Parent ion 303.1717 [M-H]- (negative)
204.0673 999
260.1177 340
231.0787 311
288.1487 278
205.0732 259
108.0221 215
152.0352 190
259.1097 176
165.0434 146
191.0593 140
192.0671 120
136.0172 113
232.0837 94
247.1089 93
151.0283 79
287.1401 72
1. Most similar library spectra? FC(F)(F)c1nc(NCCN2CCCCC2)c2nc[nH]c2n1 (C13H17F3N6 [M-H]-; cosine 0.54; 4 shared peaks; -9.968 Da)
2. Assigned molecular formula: C17H24N2O3
3. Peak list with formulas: 288.1487 C16H20N2O3-, 260.1177 C14H16N2O3-, 204.0673 C11H10NO3-
4. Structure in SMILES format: COc1cccc(C(=O)NCC2CCN(C3CC3)CC2)c1O
5. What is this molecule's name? N-[(1-cyclopropylpiperidin-4-yl)methyl]-2-hydroxy-3-methoxybenzamide
6. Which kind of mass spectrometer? Bruker timsTOF Pro 2
7. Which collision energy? 40 eV
8. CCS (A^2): 183.2
